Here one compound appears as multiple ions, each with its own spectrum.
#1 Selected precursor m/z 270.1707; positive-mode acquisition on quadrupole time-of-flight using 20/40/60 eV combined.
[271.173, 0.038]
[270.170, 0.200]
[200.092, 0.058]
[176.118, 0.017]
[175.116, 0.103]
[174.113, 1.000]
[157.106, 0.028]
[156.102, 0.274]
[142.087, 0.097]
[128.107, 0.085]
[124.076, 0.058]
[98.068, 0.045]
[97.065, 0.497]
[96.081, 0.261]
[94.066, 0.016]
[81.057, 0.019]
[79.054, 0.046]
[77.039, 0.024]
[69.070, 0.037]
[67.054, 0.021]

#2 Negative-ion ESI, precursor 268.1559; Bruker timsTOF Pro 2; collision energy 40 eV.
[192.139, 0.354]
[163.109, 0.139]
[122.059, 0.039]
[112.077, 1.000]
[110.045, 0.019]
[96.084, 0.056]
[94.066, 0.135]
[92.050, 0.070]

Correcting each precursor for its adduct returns 269.1634 from 270.1707 as [M+H]+; 269.1632 from 268.1559 as [M-H]-.
Elemental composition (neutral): C14H23NO4. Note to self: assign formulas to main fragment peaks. from the [M-H]- precursor, 192.139 C12H18NO-, 112.077 C6H10NO-, 96.084 C6H10N-, 94.066 C6H8N-, 92.050 C6H6N-. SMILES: COCC1(C(=O)O)CCN(C(=O)C2CC2(C)C)CC1.
